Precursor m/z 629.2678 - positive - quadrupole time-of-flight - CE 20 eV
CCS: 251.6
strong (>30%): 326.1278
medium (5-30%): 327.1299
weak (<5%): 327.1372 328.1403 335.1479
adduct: [2M+Na]+
formula: C16H18FN3O2
fragments: 326.1278 C16H18FN3NaO2+
